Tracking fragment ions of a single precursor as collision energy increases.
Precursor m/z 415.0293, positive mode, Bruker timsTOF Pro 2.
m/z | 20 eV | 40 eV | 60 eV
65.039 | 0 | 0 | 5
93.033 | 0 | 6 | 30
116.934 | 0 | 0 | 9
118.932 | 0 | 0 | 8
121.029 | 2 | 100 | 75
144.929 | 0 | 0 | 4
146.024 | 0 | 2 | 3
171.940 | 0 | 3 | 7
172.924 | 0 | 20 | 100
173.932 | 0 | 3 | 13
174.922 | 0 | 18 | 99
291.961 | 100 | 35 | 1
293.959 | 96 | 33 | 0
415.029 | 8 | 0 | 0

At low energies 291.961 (C12H7BrNO3+) dominates the spectrum; 172.924 (C5H2BrO2+) does so at high energies.
1. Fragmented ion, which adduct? [M+H]+
2. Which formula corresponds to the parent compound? C19H15BrN2O4
3. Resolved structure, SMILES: COc1ccccc1NC(=O)c1ccc(NC(=O)c2ccc(Br)o2)cc1
4. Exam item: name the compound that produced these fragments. 5-bromo-N-{4-[(2-methoxyphenyl)carbamoyl]phenyl}furan-2-carboxamide
